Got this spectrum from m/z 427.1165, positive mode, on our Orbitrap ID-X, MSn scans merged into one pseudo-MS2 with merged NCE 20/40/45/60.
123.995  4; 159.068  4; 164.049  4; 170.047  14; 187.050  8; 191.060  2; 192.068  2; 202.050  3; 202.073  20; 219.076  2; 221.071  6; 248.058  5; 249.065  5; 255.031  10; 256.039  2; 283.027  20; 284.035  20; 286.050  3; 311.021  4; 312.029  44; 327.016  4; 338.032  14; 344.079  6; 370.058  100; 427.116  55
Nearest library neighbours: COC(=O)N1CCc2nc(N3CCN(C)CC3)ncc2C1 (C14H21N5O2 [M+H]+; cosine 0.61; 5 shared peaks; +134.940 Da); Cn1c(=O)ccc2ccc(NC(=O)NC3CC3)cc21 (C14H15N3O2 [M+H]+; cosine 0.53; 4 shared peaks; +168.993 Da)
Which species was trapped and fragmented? [M+H]+
What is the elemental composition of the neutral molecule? C21H19ClN4O4
Assign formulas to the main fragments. 370.058 C18H13ClN3O4+; 338.032 C17H9ClN3O3+; 283.027 C15H8ClN2O2+
Suggested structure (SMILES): COc1cc2nccc(Oc3ccc(NC(=O)NC4CC4)c(Cl)c3)c2cc1C(N)=O
Record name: Lenvatinib
